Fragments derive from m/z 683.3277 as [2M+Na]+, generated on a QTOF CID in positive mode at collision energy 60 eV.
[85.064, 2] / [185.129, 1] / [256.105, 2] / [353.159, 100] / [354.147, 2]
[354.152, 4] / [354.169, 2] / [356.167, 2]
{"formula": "C17H22N4O3", "smiles": "CC(C)n1c(=O)[nH]c2ccc(C(=O)NC3CCC(C(N)=O)C3)cc21", "name": "rac-N-[(1R,3S)-3-carbamoylcyclopentyl]-2-oxo-3-(propan-2-yl)-2,3-dihydro-1H-1,3-benzodiazole-5-carboxamide"}
